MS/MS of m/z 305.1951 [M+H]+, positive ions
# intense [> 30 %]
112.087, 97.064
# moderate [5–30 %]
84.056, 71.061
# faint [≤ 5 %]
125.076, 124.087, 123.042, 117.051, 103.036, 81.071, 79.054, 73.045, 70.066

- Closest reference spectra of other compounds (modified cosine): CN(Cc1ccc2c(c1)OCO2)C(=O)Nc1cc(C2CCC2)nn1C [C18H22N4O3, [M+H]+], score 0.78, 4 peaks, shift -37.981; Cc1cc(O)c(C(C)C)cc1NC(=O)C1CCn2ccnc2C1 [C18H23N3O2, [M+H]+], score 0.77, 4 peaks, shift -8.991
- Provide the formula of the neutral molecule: C14H23F3N4
- Annotation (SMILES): CCc1nnc(CNC2CCCCC2CC(F)(F)F)n1C
- Instrument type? Bruker timsTOF Pro 2
- CE: 60 eV
- CCS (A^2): 168.1
